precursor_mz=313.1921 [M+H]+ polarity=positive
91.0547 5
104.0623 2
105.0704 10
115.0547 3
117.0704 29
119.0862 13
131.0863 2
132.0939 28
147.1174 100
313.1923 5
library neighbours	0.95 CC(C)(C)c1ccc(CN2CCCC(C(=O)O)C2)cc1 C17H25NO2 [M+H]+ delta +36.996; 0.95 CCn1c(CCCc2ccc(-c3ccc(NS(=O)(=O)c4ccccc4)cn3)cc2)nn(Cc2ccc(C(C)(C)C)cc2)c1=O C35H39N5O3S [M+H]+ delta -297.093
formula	C19H24N2O2
smiles	Cc1cc(=O)c(C(=O)N(C)Cc2ccc(C(C)(C)C)cc2)c[nH]1
instrument	Bruker timsTOF Pro 2
collision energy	20/40/60 eV combined
ccs	182.2
